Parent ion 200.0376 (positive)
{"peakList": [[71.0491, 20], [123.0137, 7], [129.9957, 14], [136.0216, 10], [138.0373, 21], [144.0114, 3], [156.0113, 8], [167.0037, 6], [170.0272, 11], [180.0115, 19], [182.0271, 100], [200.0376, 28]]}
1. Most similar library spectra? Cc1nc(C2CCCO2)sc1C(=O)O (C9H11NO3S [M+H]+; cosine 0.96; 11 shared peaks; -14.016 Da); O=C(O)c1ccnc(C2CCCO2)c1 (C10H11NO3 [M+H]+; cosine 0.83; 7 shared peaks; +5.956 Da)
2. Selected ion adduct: [M+H]+
3. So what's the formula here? C8H9NO3S
4. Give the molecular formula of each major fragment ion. 182.0271 C8H8NO2S+; 170.0272 C7H8NO2S+; 156.0113 C6H6NO2S+; 138.0373 C7H8NS+; 136.0216 C7H6NS+; 129.9957 C4H4NO2S+; 123.0137 C6H5NS+; 71.0491 C4H7O+
5. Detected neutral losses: H2O (water) to 182.0271; CH2O (formaldehyde) to 170.0272
6. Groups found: carboxylic acid, thiazole
7. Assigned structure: O=C(O)c1cnc(C2CCCO2)s1
8. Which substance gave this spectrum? 2-(oxolan-2-yl)-1,3-thiazole-5-carboxylic acid
9. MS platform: Orbitrap ID-X
10. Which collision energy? NCE 30%
